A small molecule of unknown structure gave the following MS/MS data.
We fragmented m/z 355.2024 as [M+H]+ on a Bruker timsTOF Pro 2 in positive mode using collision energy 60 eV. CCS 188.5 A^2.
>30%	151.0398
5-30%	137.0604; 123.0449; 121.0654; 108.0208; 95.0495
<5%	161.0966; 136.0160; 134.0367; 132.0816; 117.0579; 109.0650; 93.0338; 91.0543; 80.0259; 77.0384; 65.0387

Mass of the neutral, [M+H]+ basis: 355.2024 - 1.0073 = 354.1951 Da
Accurate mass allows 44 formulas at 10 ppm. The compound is C21H26N2O3 (+2.2 ppm, 10 rings plus double bonds).
Key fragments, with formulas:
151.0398 C8H7O3+, loss of C13H20N2
137.0604 C8H9O2+, loss of C13H18N2O
123.0449 C7H7O2+, loss of C14H20N2O
121.0654 C8H9O+, loss of C13H18N2O2
95.0495 C6H7O+, loss of C15H20N2O2
Which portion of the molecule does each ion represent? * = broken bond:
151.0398 *Oc1cc(OC)ccc1C(*)=O
137.0604 *COc1cc(OC)ccc1*
123.0449 *Oc1cc(OC)ccc1*
Taken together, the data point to 4-methoxy-2-(2-methylpropoxy)-N-{[1-(pyridin-2-yl)cyclopropyl]methyl}benzamide (C21H26N2O3; COc1ccc(C(=O)NCC2(c3ccccn3)CC2)c(OCC(C)C)c1).
